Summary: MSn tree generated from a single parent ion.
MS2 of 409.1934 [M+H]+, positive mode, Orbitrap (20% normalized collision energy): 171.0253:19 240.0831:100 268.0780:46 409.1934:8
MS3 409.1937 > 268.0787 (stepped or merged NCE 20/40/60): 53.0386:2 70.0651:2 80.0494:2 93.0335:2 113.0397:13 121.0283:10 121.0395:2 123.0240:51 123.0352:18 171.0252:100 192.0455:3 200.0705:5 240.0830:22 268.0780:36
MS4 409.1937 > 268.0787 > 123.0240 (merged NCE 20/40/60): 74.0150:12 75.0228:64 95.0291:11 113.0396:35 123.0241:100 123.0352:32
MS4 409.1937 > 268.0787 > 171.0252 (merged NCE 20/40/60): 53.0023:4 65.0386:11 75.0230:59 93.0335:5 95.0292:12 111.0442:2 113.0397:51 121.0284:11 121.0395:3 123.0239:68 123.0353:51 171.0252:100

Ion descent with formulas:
C21H27F2N2O4+ -(C8H15NO)-> C13H12F2NO3+ -(C6H8FNO2)-> C7H4FO+
C21H27F2N2O4+ -(C8H15NO)-> C13H12F2NO3+ -(C5H7NO)-> C8H5F2O2+
Empirical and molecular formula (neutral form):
C21H26F2N2O4
Please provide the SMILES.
O=C(C1CCCN1C(=O)c1ccccc1OC(F)F)N1CC(C2CCOCC2)C1
